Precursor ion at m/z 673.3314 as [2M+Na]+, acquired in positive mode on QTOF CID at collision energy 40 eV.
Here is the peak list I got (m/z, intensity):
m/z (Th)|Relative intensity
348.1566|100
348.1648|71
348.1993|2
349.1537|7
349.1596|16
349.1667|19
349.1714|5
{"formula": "C18H20FN5"}
